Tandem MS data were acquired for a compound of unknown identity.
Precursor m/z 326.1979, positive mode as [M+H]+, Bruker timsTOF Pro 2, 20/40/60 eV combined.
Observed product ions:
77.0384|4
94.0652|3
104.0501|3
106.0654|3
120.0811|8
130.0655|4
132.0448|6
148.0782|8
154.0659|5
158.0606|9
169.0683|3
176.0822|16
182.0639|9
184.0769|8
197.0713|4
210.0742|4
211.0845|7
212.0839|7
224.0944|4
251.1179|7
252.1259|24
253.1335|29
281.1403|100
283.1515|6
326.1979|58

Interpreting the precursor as [M+H]+ gives M = 326.1979 - 1.0073, i.e. 325.1906 Da.
Entry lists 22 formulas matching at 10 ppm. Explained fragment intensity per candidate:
C18H23N5O +1.1 ppm, 89%
C15H24FN5O2 -2.4 ppm, 84%
C13H23F4N5 +5.1 ppm, 82%
Assigned: C18H23N5O; ppm error +1.1; rings + double bonds 10.
Main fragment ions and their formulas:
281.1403 C16H17N4O+, loss of dimethylamine or ethylamine (C2H7N)
252.1259 C14H14N5+, loss of C4H10O
212.0839 C12H10N3O+, loss of C6H14N2
197.0713 C12H9N2O+, loss of C6H15N3
176.0822 C9H10N3O+, loss of C9H14N2
158.0606 C10H8NO+, loss of C8H16N4
132.0448 C8H6NO+, loss of C10H18N4
130.0655 C9H8N+, loss of C9H16N4O
120.0811 C8H10N+, loss of C10H14N4O
Fragment-to-structure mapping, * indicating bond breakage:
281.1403 *Cc1cccc(NC(=O)c2ccc(N3CCCC3)nn2)c1
212.0839 *Cc1cccc(NC(=O)c2ccc(*)nn2)c1
176.0822 *C(=O)c1ccc(N2CCCC2)nn1
132.0448 *Cc1cccc(NC(*)=O)c1
Verdict: CN(C)Cc1cccc(NC(=O)c2ccc(N3CCCC3)nn2)c1 (formula C18H23N5O).
